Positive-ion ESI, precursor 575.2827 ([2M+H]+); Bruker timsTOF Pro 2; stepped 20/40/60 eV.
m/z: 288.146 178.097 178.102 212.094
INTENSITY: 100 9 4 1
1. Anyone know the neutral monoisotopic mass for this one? 287.1382
2. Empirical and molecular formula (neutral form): C14H17N5O2
3. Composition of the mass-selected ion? C28H35N10O4+
4. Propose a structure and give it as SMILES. COc1ccc(C(=O)NCC2CCc3nccn3C2)nn1
